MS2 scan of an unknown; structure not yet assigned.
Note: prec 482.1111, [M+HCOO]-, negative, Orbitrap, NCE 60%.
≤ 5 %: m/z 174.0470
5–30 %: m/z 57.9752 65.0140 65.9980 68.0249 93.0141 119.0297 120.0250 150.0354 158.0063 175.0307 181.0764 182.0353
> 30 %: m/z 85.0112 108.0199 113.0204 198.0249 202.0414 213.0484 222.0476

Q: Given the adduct [M+HCOO]-, what is the neutral mass? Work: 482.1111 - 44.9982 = 437.1129 Da.
formula_candidates=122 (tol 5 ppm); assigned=C22H17F2N5OS; error=+1.6 ppm; rdbe=16
Fragment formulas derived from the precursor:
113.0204 C6H3F2-, loss of C17H15N5O3S
108.0199 C4H2N3O-, loss of C19H16F2N2O2S
93.0141 C6H2F-, loss of C17H16FN5O3S
68.0249 C2H2N3-, loss of C21H16F2N2O3S
65.0140 C3HN2-, loss of C20H17F2N3O3S
Compound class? Benzenoids > Benzene and substituted derivatives > Phenylpropanes
Thus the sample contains Isavuconazole (C22H17F2N5OS), drawn as CC(c1nc(-c2ccc(C#N)cc2)cs1)C(O)(Cn1cncn1)c1cc(F)ccc1F.
